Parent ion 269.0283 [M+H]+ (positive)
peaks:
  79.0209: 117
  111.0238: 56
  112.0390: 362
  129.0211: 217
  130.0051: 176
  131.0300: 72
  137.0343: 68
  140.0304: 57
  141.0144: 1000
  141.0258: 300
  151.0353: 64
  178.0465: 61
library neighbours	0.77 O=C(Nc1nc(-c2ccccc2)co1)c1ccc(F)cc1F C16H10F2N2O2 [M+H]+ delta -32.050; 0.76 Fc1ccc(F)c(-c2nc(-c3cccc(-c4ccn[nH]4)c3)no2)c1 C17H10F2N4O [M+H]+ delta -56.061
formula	C12H7ClF2N2O
smiles	O=C(Nc1ccc(Cl)nc1)c1ccc(F)c(F)c1
instrument	Orbitrap ID-X
collision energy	NCE 60%
